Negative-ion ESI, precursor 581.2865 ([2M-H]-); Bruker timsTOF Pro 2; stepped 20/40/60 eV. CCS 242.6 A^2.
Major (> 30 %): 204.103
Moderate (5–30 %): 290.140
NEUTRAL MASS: 291.1471
FORMULA: C16H21NO4
NAME: 4-(4-cyclopentaneamidophenoxy)butanoic acid
SMILES: O=C(O)CCCOc1ccc(NC(=O)C2CCCC2)cc1
